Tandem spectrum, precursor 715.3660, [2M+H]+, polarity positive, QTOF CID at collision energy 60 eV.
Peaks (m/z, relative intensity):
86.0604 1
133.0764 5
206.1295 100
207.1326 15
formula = C18H23N5O3
precursor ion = C36H47N10O6+
smiles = COc1ccnc(C(=O)NC2CCCc3cn(CC(=O)N(C)C)nc32)c1
